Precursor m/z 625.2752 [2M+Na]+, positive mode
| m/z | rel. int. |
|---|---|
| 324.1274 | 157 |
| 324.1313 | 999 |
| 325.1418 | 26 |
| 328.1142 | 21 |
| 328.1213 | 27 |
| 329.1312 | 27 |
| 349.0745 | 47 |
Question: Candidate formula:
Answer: C16H19N3O3
Question: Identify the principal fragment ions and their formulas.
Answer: 324.1313 C16H19N3NaO3+
Question: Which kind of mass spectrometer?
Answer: Bruker timsTOF Pro 2
Question: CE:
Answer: 20 eV
Question: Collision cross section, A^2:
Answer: 231.0
